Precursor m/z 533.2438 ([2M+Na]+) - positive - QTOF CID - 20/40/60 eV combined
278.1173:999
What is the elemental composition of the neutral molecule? C13H18FNO3.
